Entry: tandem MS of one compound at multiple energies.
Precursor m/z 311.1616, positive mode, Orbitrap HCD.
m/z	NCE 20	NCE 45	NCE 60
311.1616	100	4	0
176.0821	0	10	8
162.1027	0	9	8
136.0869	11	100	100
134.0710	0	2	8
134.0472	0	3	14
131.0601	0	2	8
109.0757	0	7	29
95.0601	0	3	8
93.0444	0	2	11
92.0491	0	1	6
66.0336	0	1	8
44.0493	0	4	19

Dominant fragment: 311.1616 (C16H19N6O+) at low energy, 136.0869 (C7H10N3+) at high energy.
The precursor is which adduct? [M+H]+. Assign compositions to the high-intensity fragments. 136.0869 C7H10N3+, 93.0444 C5H5N2+, 44.0493 C2H6N+. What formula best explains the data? C16H18N6O. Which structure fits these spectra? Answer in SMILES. Cc1cncnc1N1CCN(c2cccc3[nH]c(=O)[nH]c23)CC1.
